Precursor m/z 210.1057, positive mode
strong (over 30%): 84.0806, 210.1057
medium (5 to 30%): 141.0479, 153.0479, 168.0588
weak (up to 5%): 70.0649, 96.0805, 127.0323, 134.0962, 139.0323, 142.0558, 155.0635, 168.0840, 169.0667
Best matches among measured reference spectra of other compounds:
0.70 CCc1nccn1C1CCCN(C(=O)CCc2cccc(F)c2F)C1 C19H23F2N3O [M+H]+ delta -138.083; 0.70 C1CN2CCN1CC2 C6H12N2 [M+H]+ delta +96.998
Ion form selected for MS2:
[M+H]+
Monoisotopic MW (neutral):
209.0987
Possible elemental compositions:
C9H17ClFNO (+0.7 ppm), C10H15N3S (-1.2 ppm), C8H17FNO2P (+1.6 ppm), C7H13F2N3O2 (+4.0 ppm)
Suggest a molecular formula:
C10H15N3S
Compound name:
Talipexole
Molecular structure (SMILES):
C=CCN1CCc2nc(N)sc2CC1
Instrument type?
Orbitrap ID-X
Which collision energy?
NCE 20%
